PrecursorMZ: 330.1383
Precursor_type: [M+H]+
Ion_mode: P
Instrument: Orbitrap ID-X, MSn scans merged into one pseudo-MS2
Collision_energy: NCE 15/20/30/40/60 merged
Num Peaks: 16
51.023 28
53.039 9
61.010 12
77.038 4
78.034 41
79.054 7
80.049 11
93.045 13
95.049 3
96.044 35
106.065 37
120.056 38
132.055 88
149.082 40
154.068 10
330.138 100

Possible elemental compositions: C16H19N5OS (0.0 ppm), C11H22F2N3O4P (-1.7 ppm), C10H22Cl2FN7 (+3.8 ppm); 22 CHNOPSFCl formulas within 5 ppm
Candidate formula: C16H19N5OS
Structural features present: amide, thioether, pyridine
Structure, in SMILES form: c1ccn(C(CCSC)C(=O)NCc2nnc3ccccn23)c1
